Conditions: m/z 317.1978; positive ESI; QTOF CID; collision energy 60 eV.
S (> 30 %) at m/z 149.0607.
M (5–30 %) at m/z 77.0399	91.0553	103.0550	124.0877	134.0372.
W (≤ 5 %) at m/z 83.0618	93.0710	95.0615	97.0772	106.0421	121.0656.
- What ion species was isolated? [M+H]+
- Molecular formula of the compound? C17H24N4O2
- Which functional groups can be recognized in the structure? amide; phenol; tertiary amine; benzene ring; pyrazole
- Putative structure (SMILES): CCc1ccc(C(=O)NCC(c2cnn(C)c2)N(C)C)c(O)c1
